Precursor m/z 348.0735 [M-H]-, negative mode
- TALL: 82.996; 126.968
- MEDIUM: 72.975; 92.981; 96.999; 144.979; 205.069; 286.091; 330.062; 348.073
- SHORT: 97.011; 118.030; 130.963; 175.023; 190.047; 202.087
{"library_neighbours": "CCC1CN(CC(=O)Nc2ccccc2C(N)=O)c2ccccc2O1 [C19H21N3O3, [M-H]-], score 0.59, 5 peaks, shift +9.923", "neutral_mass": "349.0806", "formula": "C17H19NO3S2", "fragments": "330.062 C17H16NO2S2-; 144.979 C5H5OS2-; 126.968 C5H3S2-; 82.996 C4H3S-; 72.975 C2HOS-", "smiles": "COc1ccc(C(NC(=O)CS(=O)c2cccs2)C2CC2)cc1", "instrument": "Bruker timsTOF Pro 2", "collision_energy": "20/40/60 eV combined", "ccs": "181.8"}
